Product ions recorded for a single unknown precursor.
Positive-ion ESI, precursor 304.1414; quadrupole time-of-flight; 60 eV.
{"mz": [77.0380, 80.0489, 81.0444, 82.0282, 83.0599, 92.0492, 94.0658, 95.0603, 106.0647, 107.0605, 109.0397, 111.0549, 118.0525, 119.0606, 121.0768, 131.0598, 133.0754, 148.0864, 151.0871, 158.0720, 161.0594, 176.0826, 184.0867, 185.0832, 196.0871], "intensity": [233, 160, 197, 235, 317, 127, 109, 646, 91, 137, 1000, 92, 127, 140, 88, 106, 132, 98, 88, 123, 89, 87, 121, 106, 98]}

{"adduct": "[M+H]+", "neutral_mass": "303.1331", "precursor_ion": "C14H18N5O3+", "formula": "C14H17N5O3", "smiles": "COc1nccc(C(=O)NC2CCOC2c2ccnn2C)n1"}
